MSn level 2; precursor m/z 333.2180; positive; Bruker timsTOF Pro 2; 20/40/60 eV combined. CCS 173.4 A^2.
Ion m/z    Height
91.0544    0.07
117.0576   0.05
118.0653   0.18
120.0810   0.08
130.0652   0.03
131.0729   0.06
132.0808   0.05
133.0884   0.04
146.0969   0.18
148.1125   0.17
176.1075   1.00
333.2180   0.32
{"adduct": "[M+H]+", "formula": "C19H28N2O3", "groups": "amide; aniline nitrogen; benzene ring; morpholine", "name": "N,2-dimethyl-N-{[2-(morpholin-4-yl)phenyl]methyl}oxane-3-carboxamide", "smiles": "CC1OCCCC1C(=O)N(C)Cc1ccccc1N1CCOCC1"}
